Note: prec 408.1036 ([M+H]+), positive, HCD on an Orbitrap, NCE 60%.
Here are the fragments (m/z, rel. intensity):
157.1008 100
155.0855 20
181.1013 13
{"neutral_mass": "407.0958", "precursor_ion": "C20H23ClNO4S+", "fragments": "181.1013 C14H13+; 157.1008 C12H13+; 155.0855 C12H11+", "formula": "C20H22ClNO4S", "smiles": "Cc1ccc2c(c1CCC(=O)O)CCC(NS(=O)(=O)c1ccc(Cl)cc1)C2", "name": "terutroban"}
